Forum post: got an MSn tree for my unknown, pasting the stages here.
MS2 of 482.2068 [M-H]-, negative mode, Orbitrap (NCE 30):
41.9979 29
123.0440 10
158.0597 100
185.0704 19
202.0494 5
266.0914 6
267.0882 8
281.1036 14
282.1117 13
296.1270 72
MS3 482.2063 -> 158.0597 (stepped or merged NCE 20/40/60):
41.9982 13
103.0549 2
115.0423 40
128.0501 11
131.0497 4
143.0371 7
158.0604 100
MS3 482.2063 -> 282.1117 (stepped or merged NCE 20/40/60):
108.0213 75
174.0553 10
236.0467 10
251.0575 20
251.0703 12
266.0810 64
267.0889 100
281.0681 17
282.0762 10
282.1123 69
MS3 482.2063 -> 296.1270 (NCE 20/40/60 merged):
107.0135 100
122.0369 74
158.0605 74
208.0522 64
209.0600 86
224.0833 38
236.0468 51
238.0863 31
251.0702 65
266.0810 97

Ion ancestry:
C29H28N3O4- -(C12H12N2O)-> C17H16NO3-
C29H28N3O4- -(C11H10N2O)-> C18H18NO3-
FORMULA: C29H29N3O4
CLASS: Isoquinolines and derivatives / Isoquinolones and derivatives
SMILES: c1(OC)cc(C2C(C(=O)NCCc3c[nH]c4ccccc34)c3ccccc3C(=O)N2C)ccc1OC
